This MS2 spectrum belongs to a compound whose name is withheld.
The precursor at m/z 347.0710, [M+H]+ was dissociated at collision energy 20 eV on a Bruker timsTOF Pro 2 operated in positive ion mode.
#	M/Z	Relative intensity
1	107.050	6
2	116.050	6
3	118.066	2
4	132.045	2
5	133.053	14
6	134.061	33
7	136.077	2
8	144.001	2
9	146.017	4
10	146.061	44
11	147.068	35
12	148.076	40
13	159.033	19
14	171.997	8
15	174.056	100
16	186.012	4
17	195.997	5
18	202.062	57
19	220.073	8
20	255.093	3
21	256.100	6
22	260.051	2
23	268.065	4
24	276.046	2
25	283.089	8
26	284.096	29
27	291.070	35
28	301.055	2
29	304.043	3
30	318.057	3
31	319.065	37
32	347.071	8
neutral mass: 346.0633
precursor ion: C16H13ClFN4O2+
fragments: 202.062 C10H8N3O2+; 171.997 C7H4ClFNO+; 146.017 C6H6ClFN+
formula: C16H12ClFN4O2
rdbe: 12
smiles: COc1cccc(-n2cc(C(=O)Nc3cccc(F)c3Cl)nn2)c1
